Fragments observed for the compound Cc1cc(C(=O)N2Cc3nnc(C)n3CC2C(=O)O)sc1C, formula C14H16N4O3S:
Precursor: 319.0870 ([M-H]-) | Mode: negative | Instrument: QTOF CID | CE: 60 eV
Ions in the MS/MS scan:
BIG PEAKS (> 30 %): 111.0269 [C6H7S-]
MID-SIZE PEAKS (5–30 %): 70.9953; 96.0031 [C5H4S-]
CCS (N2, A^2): 191.4
